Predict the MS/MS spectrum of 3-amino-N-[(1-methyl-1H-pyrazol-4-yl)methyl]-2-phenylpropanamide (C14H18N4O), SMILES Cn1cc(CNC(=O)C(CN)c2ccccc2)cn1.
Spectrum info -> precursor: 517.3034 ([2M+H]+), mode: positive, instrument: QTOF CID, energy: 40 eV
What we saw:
<ms2>
<peak Mz="95.0612" h="100"/>
<peak Mz="259.1583" h="67"/>
<peak Mz="148.0770" h="28"/>
<peak Mz="120.0824" h="16"/>
<peak Mz="230.1257" h="13"/>
<peak Mz="112.0887" h="12"/>
</ms2>
Collision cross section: 219.5
